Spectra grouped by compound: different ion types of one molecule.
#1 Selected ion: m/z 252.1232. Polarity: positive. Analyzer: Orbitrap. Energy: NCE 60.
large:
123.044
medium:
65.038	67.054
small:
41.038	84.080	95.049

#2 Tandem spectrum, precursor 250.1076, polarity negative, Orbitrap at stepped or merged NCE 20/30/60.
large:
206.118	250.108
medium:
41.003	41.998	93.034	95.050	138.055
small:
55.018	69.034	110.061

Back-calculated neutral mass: 251.1159 from 252.1232 as [M+H]+; 251.1149 from 250.1076 as [M-H]-.
1. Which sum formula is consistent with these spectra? C13H17NO4
2. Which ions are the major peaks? from the [M+H]+ precursor, 123.044 C7H7O2+, 67.054 C5H7+, 65.038 C5H5+
3. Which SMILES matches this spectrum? Cc1cc(C)c(C(=O)N2CCC(C)(C(=O)O)C2)o1
